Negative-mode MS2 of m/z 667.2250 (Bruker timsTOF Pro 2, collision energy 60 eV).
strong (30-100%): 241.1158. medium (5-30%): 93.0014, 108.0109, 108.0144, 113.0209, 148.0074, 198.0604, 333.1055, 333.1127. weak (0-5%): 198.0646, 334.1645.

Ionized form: [2M-H]-
Top-ranked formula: C14H20F2N2O3S
Substructures: amide; sulfonamide; benzene ring; aryl fluoride
SMILES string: CCS(=O)(=O)NCC(=O)NC(c1ccc(F)c(F)c1)C(C)C
